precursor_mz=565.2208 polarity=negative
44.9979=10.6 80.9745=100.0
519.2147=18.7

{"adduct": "[M+HCOO]-", "candidate_formulas": "C28H37ClO7 (-0.4 ppm), C26H37Cl2F3N2O (-1.7 ppm), C18H40N4O9S2 (-2.1 ppm), C29H33ClN4O3 (-2.9 ppm), C24H33ClN6O5 (+4.8 ppm); 174 CHNOPSFCl formulas within 5 ppm", "formula": "C28H37ClO7", "fragments": "519.2147 C28H36ClO7-, 44.9979 CHO2-", "class": "Steroids and steroid derivatives / Pregnane steroids", "name": "Beclomethasone dipropionate", "smiles": "CCC(=O)OCC(=O)C1(OC(=O)CC)C(C)CC2C3CCC4=CC(=O)C=CC4(C)C3(Cl)C(O)CC21C", "instrument": "Orbitrap ID-X", "collision_energy": "merged NCE 15/20/60"}
